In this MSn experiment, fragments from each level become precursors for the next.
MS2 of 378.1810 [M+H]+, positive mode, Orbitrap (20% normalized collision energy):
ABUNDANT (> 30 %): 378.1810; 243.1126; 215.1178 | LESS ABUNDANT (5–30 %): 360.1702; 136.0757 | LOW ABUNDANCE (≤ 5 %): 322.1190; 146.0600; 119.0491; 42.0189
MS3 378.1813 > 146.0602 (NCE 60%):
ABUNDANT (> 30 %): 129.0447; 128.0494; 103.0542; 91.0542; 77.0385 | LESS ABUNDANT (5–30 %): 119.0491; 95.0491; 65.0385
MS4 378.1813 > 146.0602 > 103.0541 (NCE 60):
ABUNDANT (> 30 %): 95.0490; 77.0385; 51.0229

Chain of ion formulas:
C22H24N3O3+ -(C13H16N2O2)-> C9H8NO+ -(CHNO)-> C8H7+
Formula	C22H23N3O3
Smiles	CC(C)Cn1nc(CC(=O)NCC(=O)c2ccccc2)c2ccccc2c1=O
Name	EiM08-38448
